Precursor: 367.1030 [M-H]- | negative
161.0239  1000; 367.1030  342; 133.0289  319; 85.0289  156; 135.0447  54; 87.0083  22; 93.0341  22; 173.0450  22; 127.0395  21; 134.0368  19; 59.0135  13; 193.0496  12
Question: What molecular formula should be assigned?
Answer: C17H20O9
Question: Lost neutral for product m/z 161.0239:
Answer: C8H14O6
Question: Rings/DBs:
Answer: 8
Question: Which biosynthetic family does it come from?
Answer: Shikimates and Phenylpropanoids; Phenylpropanoids (C6-C3); Cinnamic acids and derivatives
Question: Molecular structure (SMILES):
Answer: COC(=O)C1(O)CC(O)C(O)C(OC(=O)C=Cc2ccc(O)c(O)c2)C1
Question: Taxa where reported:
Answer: Sinoadina racemosa, Chimarrhis turbinata, among others
Question: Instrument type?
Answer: Orbitrap ID-X
Question: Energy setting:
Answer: stepped or merged NCE 20/30/60
